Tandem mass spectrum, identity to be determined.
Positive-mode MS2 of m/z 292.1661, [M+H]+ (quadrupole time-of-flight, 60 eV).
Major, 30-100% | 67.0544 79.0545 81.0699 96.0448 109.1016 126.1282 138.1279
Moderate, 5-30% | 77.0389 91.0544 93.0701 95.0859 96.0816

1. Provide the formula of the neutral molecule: C15H21N3O3
2. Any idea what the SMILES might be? C1CCCCCC2(C1)NC(=O)N(Cc1cc(C)on1)C2=O
3. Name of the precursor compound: 3-[(5-methyl-1,2-oxazol-3-yl)methyl]-1,3-diazaspiro[4.7]dodecane-2,4-dione
